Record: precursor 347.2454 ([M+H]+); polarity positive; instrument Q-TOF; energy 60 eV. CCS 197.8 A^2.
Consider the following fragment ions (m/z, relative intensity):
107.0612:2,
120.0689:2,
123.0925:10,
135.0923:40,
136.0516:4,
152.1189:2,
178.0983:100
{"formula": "C19H30N4O2", "smiles": "O=C(NCc1cnc2n1CCCC2)NC1CCC2(CCOCC2)CC1", "name": "3-({5H,6H,7H,8H-imidazo[1,2-a]pyridin-3-yl}methyl)-1-{3-oxaspiro[5.5]undecan-9-yl}urea"}
